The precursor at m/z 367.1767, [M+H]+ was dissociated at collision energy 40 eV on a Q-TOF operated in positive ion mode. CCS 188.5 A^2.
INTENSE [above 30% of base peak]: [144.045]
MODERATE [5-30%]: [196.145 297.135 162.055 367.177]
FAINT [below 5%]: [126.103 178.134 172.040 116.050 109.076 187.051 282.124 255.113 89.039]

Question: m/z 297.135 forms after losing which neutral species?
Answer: C4H6O
Question: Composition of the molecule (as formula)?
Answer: C20H22N4O3
Question: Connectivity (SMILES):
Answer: CC(C)c1nc(C2CCCN(C(=O)c3cc(=O)c4ccccc4[nH]3)C2)no1
